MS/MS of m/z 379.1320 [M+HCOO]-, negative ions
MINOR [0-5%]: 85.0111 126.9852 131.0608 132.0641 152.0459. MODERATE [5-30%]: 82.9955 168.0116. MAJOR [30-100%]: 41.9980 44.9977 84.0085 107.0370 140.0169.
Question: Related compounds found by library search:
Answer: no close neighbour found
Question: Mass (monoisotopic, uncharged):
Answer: 334.1351
Question: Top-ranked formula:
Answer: C17H22N2O3S
Question: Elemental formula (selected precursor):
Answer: C18H23N2O5S-
Question: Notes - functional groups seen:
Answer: alcohol; urea; benzene ring; thiophene
Question: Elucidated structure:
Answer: CCCCOc1ccc(NC(=O)NCC(O)c2cccs2)cc1
Question: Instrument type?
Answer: Orbitrap ID-X
Question: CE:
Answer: NCE 60%
